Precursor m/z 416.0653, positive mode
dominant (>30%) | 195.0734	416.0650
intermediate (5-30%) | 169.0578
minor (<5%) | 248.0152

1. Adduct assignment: [M+H]+
2. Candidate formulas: C11H15ClF5N3O6 (+2.6 ppm), C17H16ClF2N3O3S (+2.7 ppm), C12H19ClFN5O4S2 (+7.0 ppm), C12H16F6NO6P (-9.4 ppm), C14H23ClNO7PS (-9.9 ppm); 259 CHNOPSFCl formulas within 10 ppm
3. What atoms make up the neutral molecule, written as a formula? C17H16ClF2N3O3S
4. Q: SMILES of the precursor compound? COc1cc(Cl)ccc1S(=O)(=O)NC(C)c1nc2ccccc2n1C(F)F
5. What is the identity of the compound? 4-chloro-N-{1-[1-(difluoromethyl)-1H-1,3-benzodiazol-2-yl]ethyl}-2-methoxybenzene-1-sulfonamide
6. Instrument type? Bruker timsTOF Pro 2
7. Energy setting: 20 eV
8. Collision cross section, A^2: 190.1
